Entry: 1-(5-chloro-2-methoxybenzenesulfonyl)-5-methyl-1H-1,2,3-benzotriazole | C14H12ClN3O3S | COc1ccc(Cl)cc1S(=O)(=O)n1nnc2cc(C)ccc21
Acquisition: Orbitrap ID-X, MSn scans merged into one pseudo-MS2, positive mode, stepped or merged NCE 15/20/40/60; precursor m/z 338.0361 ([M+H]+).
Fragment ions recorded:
#m/z	rel. int.	Ion
75.0228	262	C6H3+
77.0385	168	C6H5+
86.9995	186
95.0489	326
113.0152	431	C6H6Cl+
129.0100	320	C6H6ClO+
130.9716	984	C5H4ClS+
139.0056	294
158.9665	999	C6H4ClOS+
188.9771	627	C7H6ClO2S+
204.9722	258	C7H6ClO3S+
222.9827	533
